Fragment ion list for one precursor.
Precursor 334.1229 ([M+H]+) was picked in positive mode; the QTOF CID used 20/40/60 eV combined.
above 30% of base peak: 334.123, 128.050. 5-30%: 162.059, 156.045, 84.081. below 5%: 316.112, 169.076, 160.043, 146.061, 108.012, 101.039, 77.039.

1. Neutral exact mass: 333.1147
2. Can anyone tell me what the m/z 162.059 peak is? C6H12NO2S+
3. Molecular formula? C16H19N3O3S
4. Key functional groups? amide, sulfonamide, benzene ring, pyridine, pyrrolidine
5. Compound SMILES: CS(=O)(=O)N1CCC(CNC(=O)c2cc3ccccc3cn2)C1
